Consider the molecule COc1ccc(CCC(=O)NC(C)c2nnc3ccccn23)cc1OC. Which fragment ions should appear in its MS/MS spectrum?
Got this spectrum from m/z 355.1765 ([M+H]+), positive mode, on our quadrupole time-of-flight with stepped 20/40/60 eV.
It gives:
<146.072, 100> <C8H8N3+>,<120.056, 85> <C6H6N3+>,<355.177, 65> <C19H23N4O3+>,<163.098, 42> <C8H11N4+>,<93.045, 31>,<151.076, 18> <C9H11O2+>
CCS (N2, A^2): 172.8
